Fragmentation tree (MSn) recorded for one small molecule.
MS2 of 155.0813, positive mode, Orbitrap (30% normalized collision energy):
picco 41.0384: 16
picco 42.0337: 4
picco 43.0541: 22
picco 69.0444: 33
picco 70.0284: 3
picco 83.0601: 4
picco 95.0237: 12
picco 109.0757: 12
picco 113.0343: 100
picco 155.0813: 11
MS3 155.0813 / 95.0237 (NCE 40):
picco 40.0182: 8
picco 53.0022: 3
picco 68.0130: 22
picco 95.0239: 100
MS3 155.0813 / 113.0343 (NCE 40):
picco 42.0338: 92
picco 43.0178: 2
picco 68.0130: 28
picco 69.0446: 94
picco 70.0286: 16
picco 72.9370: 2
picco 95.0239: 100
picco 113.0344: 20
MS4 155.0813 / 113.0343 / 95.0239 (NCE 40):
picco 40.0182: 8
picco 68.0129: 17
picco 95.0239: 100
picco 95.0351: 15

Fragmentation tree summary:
C7H11N2O2+, minus C3H8O gives C4H3N2O+
C7H11N2O2+, minus C3H6 gives C4H5N2O2+, minus H2O gives C4H3N2O+
1. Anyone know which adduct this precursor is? [M+H]+
2. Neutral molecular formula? C7H10N2O2
3. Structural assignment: CCCn1cc(C(=O)O)cn1
